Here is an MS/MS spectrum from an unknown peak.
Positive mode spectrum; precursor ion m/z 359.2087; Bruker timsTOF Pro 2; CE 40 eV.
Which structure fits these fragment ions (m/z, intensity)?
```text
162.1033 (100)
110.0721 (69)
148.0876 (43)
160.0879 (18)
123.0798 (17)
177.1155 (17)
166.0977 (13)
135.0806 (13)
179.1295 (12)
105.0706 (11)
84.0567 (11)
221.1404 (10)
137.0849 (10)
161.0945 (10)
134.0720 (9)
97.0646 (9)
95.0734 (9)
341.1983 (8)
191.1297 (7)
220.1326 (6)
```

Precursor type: [M+H]+
Formula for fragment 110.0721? C5H8N3+
Precursor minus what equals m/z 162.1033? C10H15NO3
Formula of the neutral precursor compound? C19H26N4O3
Functional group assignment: amide; alcohol; benzene ring
Elucidated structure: Cc1cccc(C)c1OCC(=O)NCC1CC(c2nncn2C)CC1O
